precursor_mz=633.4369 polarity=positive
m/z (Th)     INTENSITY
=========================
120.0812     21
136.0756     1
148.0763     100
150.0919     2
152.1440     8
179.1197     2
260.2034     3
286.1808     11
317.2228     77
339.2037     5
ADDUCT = [2M+H]+
FORMULA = C19H28N2O2
FRAGMENTS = 317.2228 C19H29N2O2+, 148.0763 C9H10NO+, 120.0812 C8H10N+
GROUPS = amide, benzene ring
SMILES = N(C)(Cc1ccc(C(=O)NC)cc1)C(=O)CC1CCCC(C)C1
NAME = N-methyl-4-{[N-methyl-2-(3-methylcyclohexyl)acetamido]methyl}benzamide
INSTRUMENT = Bruker timsTOF Pro 2
COLLISION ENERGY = 60 eV
CCS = 257.0
